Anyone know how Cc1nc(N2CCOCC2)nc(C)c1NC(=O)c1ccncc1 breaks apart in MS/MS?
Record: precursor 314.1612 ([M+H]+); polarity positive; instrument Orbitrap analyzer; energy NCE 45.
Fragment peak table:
strong (>30%): 270.1353 [C14H16N5O+] 314.1612 [C16H20N5O2+]
medium (5-30%): 164.1058 106.0287 [C6H4NO+] 108.0443 [C6H6NO+] 252.1246 [C14H14N5+] 148.0871 [C8H10N3+] 166.0978 [C8H12N3O+]
weak (<5%): 161.0710 [C9H9N2O+] 124.0869 [C6H10N3+] 296.1501 [C16H18N5O+] 80.0494 [C5H6N+] 163.0977 [C8H11N4+]
